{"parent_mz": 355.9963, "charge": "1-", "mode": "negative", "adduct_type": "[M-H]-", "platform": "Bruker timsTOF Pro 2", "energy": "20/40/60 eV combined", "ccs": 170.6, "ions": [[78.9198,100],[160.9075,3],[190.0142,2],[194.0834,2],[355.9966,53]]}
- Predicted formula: C14H16BrNO3S
- Fragment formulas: 160.9075 C4H2BrS-, 78.9198 Br-
- What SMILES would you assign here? O=C(O)C1CC2CCCCC2N1C(=O)c1sccc1Br
